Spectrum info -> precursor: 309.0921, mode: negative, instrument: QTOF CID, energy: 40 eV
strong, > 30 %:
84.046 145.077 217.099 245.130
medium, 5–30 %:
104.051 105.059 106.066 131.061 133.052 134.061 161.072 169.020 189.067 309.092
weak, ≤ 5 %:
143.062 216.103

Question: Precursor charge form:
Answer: [M-H]-
Question: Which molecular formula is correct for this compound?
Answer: C14H18N2O4S
Question: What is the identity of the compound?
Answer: N-methyl-4-{7-oxa-4-azaspiro[2.5]octane-4-carbonyl}benzene-1-sulfonamide
Question: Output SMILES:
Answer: CNS(=O)(=O)c1ccc(C(=O)N2CCOCC23CC3)cc1
